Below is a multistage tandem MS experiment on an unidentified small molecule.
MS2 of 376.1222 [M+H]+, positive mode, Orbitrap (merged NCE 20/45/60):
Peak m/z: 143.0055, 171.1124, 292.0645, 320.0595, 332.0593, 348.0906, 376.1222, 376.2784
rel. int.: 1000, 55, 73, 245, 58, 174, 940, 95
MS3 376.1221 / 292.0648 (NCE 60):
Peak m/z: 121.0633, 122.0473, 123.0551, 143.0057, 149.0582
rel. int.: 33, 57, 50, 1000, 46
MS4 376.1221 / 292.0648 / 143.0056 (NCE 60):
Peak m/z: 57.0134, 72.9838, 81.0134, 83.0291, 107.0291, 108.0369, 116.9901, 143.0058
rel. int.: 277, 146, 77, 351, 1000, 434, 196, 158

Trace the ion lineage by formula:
C19H20ClFN3O2+, minus C5H8O gives C14H12ClFN3O+, minus C7H7N3O gives C7H5ClF+
Q: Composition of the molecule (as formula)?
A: C19H19ClFN3O2
Q: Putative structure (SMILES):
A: CCOc1cc2ncnc(NCc3c(F)cccc3Cl)c2cc1OCC
